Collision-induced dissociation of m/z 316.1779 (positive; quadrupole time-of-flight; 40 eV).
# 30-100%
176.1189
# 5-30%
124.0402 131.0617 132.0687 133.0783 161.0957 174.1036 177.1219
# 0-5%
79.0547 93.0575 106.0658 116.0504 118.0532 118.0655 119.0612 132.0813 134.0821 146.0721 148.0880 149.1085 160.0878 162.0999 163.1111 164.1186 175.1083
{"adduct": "[M+H]+", "neutral_mass": "315.1695", "formula": "C16H21N5O2", "groups": "amide, aniline nitrogen, pyrrolidine", "smiles": "CCc1ocnc1C(=O)N1CCCC1c1ccc(N(C)C)nn1"}
